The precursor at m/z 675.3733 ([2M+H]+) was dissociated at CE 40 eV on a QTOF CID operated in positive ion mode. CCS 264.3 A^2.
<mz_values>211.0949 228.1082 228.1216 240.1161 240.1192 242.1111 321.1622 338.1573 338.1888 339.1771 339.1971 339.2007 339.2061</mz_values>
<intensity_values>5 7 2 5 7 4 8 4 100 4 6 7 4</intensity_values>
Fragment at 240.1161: C11H18N3OS+. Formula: C17H27N3O2S. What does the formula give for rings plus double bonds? 6. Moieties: amide, secondary amine, thiazole. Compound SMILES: CC(C)(C)c1ncc(C(=O)N2CCNCCC23CCOCC3)s1. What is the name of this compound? 7-(2-tert-butyl-1,3-thiazole-5-carbonyl)-3-oxa-7,10-diazaspiro[5.6]dodecane.
